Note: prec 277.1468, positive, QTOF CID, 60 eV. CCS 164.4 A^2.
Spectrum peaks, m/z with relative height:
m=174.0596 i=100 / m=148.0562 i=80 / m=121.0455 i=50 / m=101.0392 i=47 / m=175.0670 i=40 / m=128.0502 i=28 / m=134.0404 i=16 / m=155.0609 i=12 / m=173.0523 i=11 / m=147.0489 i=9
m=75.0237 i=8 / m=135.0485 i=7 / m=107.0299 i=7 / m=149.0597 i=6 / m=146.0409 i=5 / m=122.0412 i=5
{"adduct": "[M+H]+", "precursor_ion": "C14H18FN4O+", "formula": "C14H17FN4O", "rdbe": "8", "groups": "amide; tertiary amine; benzene ring; imidazole; aryl fluoride", "smiles": "CN(C)CC(=O)NC(c1ccc(F)cc1)c1ncc[nH]1"}
